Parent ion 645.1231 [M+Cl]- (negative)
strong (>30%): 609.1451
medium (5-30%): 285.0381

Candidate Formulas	C27H30O16 (+0.5 ppm), C16H34F3N4O13PS (+0.7 ppm), C27H32ClF5N2O2S2 (+3.8 ppm); 508 CHNOPSFCl formulas within 5 ppm
Formula	C27H30O16
Fragments	609.1451 C27H29O16-
Class	Phenylpropanoids and polyketides > Flavonoids
Np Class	Shikimates and Phenylpropanoids; Flavonoids
Groups	phenol; alcohol; glycoside; benzene ring
Smiles	O1C(CO)C(O)C(O)C(O)C1OCC1OC(Oc2c(-c3ccc(O)cc3)oc3cc(O)cc(O)c3c2=O)C(O)C(O)C1O
Name	Kaempferol 3-O-gentiobioside
Reported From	Senna alata, Tribulus terrestris, Meconopsis horridula and others
Instrument	Orbitrap ID-X
Collision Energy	20% (normalized)
